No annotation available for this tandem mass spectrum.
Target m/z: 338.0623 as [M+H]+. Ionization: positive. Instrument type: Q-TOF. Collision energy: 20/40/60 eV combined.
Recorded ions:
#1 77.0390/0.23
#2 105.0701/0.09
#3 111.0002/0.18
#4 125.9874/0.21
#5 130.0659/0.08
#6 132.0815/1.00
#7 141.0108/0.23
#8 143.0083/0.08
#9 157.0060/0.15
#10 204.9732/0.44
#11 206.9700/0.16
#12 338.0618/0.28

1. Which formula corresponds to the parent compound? C16H16ClNO3S
2. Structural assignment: COc1cc(S(=O)(=O)N2CCc3ccccc3C2)ccc1Cl
